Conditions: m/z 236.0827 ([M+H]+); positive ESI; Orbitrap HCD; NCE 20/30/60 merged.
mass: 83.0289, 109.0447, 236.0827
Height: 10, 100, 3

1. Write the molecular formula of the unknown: C11H10FN3O2
2. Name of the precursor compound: 1-(4-fluorobenzyl)-5-methyl-1H-1,2,3-triazole-4-carboxylic acid
3. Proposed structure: Cc1c(C(=O)O)nnn1Cc1ccc(F)cc1
